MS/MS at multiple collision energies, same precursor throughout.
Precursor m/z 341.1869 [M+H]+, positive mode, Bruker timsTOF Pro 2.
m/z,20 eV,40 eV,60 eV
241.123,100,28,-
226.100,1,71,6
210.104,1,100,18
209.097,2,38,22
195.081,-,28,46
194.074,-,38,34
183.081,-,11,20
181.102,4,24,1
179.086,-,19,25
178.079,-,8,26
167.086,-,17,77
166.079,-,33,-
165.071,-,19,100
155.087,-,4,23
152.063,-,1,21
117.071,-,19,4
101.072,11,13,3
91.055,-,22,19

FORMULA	C20H24N2O3
SMILES	COc1ccc(CC(NC(=O)N2CCC2)c2ccccc2)cc1OC
